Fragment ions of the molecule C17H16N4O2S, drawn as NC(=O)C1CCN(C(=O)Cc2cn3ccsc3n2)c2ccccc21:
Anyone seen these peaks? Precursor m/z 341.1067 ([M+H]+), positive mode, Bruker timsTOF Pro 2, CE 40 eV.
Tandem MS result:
137.017	100
165.012	38
132.081	19
203.082	5
111.002	4
Ion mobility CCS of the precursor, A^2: 175.7
